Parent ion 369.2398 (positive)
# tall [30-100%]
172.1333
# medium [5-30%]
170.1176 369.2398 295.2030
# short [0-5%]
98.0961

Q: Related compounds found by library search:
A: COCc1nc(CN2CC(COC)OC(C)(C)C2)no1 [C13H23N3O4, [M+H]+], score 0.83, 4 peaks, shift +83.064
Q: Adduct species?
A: [M+H]+
Q: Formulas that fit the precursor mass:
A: C12H30ClFN10 (-0.6 ppm), C17H37O6P (-0.7 ppm), C25H30F2 (+2.6 ppm), C17H29FN6O2 (-2.9 ppm), C19H32N2O5 (+3.8 ppm); 19 CHNOPSFCl formulas within 5 ppm
Q: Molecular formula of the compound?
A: C19H32N2O5
Q: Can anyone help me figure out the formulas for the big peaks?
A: 295.2030 C16H27N2O3+, 172.1333 C9H18NO2+, 170.1176 C9H16NO2+
Q: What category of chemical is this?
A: Organic acids and derivatives > Carboxylic acids and derivatives > Amino acids, peptides, and analogues
Q: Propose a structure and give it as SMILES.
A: CCOC(=O)C(CCC)NC(C)C(=O)N1C(C(=O)O)CC2CCCCC21
Q: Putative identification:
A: Perindopril
Q: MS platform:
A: Orbitrap ID-X
Q: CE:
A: 20% (normalized)
